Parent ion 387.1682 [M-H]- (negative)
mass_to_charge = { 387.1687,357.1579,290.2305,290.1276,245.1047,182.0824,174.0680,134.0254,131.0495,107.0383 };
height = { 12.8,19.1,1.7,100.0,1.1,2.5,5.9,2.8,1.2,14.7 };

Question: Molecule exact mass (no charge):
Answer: 388.1747
Question: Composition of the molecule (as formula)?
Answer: C19H24N4O5
Question: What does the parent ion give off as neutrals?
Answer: CH2O (formaldehyde) to 357.1579
Question: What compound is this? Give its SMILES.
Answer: Cc1nc(COc2ccc(NC(=O)C(C)NC(=O)C3CCOCC3)cc2)no1
Question: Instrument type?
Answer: Bruker timsTOF Pro 2
Question: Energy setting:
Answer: 20 eV
Question: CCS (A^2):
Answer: 209.1
